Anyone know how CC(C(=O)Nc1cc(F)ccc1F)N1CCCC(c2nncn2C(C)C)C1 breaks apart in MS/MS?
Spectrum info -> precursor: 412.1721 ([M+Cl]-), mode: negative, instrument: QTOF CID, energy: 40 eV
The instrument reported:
356.1904/100 C19H23FN5O-; 376.1943/75 C19H24F2N5O-; 136.0205/59 C7H3FNO-; 231.1636/19
125.0278/13; 191.0613/12; 314.1448/8; 199.0753/8
126.0276/8; 179.0592/7; 128.0299/7; 217.0803/5
313.1323/5; 189.1103/5; 199.0665/4; 150.0350/4
149.0825/4 C7H9N4-; 177.1155/4; 138.0314/4
CCS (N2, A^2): 195.9
